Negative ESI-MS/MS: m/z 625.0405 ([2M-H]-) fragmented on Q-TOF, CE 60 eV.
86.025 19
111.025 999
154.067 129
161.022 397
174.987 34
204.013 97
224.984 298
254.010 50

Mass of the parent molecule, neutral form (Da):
313.0232
State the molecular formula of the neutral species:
C10H10F3NO5S
Fragmentation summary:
174.987 C6H4FO3S-, 161.022 C7H4F3O-, 111.025 C6H4FO-
Translate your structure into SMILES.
CN(CC(=O)O)S(=O)(=O)c1cc(F)ccc1OC(F)F
